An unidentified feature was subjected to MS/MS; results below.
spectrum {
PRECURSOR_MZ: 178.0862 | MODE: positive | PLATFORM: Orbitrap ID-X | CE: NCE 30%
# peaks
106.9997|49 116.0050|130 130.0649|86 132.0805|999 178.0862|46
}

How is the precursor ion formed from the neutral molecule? [M+H]+. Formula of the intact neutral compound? C10H11NO2. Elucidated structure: O=C(O)C1Cc2ccccc2CN1.
